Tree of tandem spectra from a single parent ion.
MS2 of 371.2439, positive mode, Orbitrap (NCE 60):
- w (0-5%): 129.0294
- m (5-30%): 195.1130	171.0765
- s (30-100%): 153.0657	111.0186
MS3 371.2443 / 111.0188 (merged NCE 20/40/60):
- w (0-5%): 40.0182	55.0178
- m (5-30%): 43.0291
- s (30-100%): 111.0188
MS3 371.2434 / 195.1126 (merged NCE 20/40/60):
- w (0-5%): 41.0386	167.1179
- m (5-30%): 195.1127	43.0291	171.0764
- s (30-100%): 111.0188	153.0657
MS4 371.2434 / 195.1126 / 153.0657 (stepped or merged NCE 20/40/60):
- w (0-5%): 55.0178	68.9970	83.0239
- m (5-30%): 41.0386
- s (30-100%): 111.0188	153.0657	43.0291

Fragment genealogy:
C21H31N4O2+, minus C11H16N2 gives C10H15N2O2+, minus C3H6 gives C7H9N2O2+
adduct: [M+H]+
formula: C21H30N4O2
smiles: CCCOc1nn(CCC)cc1C(=O)N1CCN(Cc2ccccc2)CC1
